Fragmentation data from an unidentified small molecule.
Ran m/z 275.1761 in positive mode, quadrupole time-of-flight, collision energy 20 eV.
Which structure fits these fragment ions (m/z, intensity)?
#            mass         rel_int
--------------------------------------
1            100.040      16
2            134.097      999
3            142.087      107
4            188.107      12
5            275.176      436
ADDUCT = [M+H]+
FORMULA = C16H22N2O2
RDBE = 7
GROUPS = amide; lactam; benzene ring
SMILES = Cc1c(C)cccc1N1CC(C(=O)NC(C)C)CC1=O
